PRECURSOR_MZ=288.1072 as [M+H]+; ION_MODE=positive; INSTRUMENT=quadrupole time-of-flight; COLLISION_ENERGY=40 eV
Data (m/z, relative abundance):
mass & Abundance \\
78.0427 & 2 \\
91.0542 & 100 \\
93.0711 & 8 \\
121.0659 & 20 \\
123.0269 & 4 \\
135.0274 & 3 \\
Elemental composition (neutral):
C16H17NO2S
Inferred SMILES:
COc1ccccc1CNC(=O)CSc1ccccc1
